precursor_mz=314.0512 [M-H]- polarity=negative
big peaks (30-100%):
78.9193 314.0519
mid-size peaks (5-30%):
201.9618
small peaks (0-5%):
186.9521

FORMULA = C12H18BrN3O2
SMILES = Cn1ncc(NCC2(O)CCCCC2)c(Br)c1=O
INSTRUMENT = Bruker timsTOF Pro 2
COLLISION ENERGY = stepped 20/40/60 eV
CCS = 165.2
